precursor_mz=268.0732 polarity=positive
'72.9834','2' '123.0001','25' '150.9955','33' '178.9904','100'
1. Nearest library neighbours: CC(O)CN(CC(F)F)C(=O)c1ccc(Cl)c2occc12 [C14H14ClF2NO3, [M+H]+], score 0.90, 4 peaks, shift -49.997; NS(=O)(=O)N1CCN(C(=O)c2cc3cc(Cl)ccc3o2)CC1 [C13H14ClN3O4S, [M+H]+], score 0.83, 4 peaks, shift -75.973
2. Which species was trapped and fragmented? [M+H]+
3. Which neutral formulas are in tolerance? C13H14ClNO3 (-1.1 ppm), C6H14ClN7OS (-3.7 ppm), C10H13F3NO2P (+8.7 ppm), C11H10F5NO (-8.7 ppm), C9H10ClN7O (+8.9 ppm); 28 CHNOPSFCl formulas within 10 ppm
4. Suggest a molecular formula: C13H14ClNO3
5. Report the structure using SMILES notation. CC(C)(O)CNC(=O)c1ccc(Cl)c2occc12
6. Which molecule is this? 7-chloro-N-(2-hydroxy-2-methylpropyl)-1-benzofuran-4-carboxamide
7. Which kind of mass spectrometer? Bruker timsTOF Pro 2
8. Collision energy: 40 eV
9. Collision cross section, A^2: 158.4
